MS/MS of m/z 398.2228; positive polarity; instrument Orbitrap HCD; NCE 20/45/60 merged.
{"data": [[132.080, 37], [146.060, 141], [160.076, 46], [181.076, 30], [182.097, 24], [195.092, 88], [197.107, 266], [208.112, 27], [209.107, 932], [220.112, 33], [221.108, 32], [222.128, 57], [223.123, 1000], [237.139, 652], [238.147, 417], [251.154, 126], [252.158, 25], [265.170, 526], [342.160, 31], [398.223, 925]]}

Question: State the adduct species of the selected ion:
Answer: [M+H]+
Question: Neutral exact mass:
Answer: 397.2154
Question: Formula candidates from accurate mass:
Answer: C26H27N3O (+0.3 ppm), C15H32FN5O4S (-1.0 ppm), C15H29F6N3O2 (-2.2 ppm), C10H27F4N9O3 (-4.5 ppm); 31 CHNOPSFCl formulas within 5 ppm
Question: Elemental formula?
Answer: C26H27N3O
Question: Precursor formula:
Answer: C26H28N3O+
Question: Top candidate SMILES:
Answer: CC1(C)CCN(CCOc2ccc3[nH]ccc3c2)c2ccc(-c3cccnc3)cc21
Question: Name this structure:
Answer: STAT5-IN-2
